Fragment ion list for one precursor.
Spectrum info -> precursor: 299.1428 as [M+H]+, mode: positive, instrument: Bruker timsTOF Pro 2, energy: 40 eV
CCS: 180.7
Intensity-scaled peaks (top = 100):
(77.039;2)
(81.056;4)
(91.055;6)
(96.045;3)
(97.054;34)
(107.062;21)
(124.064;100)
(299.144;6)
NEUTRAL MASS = 298.1351
PRECURSOR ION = C14H23N2O3S+
FRAGMENTS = 124.064 C6H8N2O+; 81.056 C5H7N+
FORMULA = C14H22N2O3S
RDBE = 5
GROUPS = aniline nitrogen, sulfonamide, pyridine
SMILES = Cc1cc(NS(=O)(=O)CCC2CCCCC2)c[nH]c1=O
